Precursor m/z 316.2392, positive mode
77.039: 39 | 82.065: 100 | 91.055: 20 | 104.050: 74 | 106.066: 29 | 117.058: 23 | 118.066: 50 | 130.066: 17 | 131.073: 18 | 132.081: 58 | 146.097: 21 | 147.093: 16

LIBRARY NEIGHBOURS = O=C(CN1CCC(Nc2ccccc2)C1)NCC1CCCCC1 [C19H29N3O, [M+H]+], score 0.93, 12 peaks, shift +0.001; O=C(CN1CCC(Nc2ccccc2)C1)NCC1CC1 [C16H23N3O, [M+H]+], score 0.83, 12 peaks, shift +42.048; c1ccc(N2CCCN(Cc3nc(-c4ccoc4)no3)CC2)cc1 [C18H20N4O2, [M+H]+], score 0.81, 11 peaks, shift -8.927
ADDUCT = [M+H-H2O]+
CANDIDATE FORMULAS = C17H36NO3P (-2.4 ppm), C19H31N3O2 (+2.6 ppm), C24H31N (-9.5 ppm), C17H30F3N3 (+9.9 ppm); 11 CHNOPSFCl formulas within 10 ppm
FORMULA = C19H31N3O2
DIAGNOSTIC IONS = 91.055 = benzyl/tropylium; 77.039 = phenyl
RDBE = 6
SMILES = CNC(=O)COc1ccccc1CNC1CC(C)(C)NC(C)(C)C1
INSTRUMENT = Bruker timsTOF Pro 2
COLLISION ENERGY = 60 eV
CCS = 185.9
